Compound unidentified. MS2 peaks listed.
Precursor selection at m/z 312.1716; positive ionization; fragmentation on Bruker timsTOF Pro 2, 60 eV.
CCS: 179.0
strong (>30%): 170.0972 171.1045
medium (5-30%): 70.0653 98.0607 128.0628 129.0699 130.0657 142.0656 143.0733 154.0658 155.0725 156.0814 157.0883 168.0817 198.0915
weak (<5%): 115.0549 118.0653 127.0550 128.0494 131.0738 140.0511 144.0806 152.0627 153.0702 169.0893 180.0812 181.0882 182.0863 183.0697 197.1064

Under [M+H]+, neutral M equals 312.1716 - 1.0073 = 311.1643 Da.
Mass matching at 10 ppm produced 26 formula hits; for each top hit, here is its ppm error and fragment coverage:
C9H23FN7O2P +2.7 ppm, 93%
C18H21N3O2 +3.0 ppm, 100%
C8H19F2N9O2 +4.3 ppm, 95%
C11H18FN9O +8.0 ppm, 97%
Rather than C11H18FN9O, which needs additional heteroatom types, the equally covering C18H21N3O2 is selected (+3.0 ppm, RDBE 10).
Interpreting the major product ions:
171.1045 C12H13N+, loss of C6H9N2O2
170.0972 C12H12N+, loss of C6H10N2O2
157.0883 C11H11N+, loss of C7H11N2O2
156.0814 C11H10N+, loss of C7H12N2O2
98.0607 C5H8NO+, loss of C13H14N2O
Rough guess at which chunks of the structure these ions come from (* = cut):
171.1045 *Cc1c(C)nc2ccccc2c1C
170.0972 *Cc1c(C)nc2ccccc2c1C
157.0883 *c1c(C)nc2ccccc2c1C
156.0814 *c1c(C)nc2ccccc2c1C
Correct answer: Cc1nc2ccccc2c(C)c1CC(=O)NC1CC(=O)N(C)C1 with formula C18H21N3O2
